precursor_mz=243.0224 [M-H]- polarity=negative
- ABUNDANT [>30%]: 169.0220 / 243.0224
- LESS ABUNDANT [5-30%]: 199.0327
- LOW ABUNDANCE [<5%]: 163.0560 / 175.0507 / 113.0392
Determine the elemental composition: C11H10ClFO3. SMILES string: O=C(O)C1CCOC1c1ccc(Cl)c(F)c1. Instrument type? Orbitrap ID-X. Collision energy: NCE 20/30/60 merged.
